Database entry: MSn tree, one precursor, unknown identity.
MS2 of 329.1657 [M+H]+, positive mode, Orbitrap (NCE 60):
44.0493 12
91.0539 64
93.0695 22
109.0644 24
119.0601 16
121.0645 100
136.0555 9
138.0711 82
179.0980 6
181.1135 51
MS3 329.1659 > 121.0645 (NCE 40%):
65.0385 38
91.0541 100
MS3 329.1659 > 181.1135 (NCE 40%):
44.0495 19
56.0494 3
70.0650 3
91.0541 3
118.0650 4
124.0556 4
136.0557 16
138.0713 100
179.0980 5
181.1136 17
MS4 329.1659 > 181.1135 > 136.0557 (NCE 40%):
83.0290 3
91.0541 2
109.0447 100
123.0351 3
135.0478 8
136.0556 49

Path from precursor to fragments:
C19H22FN2O2+ -(C11H13FN2O)-> C8H9O+
C19H22FN2O2+ -(C9H8O2)-> C10H14FN2+ -(C2H7N)-> C8H7FN+
1. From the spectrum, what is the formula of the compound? C19H21FN2O2
2. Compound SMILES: C1CN(c2ccc(F)cc2)CCN1C(=O)Cc1ccccc1OC
3. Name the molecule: 1-(4-fluorophenyl)-4-[(2-methoxyphenyl)acetyl]piperazine
